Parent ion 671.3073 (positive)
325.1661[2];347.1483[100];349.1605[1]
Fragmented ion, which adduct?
[2M+Na]+
Give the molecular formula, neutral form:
C18H20N4O2
What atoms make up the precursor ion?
C36H40N8NaO4+
Instrument:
Bruker timsTOF Pro 2
CE:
20 eV
Collision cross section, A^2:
244.8
